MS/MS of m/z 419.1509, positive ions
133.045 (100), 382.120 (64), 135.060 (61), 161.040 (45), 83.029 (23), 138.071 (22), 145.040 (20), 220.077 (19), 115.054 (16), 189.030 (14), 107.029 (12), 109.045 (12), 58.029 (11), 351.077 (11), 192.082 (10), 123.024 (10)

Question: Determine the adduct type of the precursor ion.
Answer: [M+H]+
Question: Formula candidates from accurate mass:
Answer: C23H19FN4O3 (-1.2 ppm), C17H27ClN4O4S (-1.3 ppm), C9H21F6N8O2P (+1.7 ppm), C17H24ClF5N2O2 (-2.4 ppm); 93 CHNOPSFCl formulas within 5 ppm
Question: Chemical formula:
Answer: C23H19FN4O3
Question: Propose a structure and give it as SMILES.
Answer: C#CCNC(=O)c1cccc(-c2noc(C3CC(=O)N(C)C3c3ccc(F)cc3)n2)c1
Question: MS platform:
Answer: Orbitrap ID-X, MSn scans merged into one pseudo-MS2
Question: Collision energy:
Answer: stepped or merged NCE 20/30/40/60
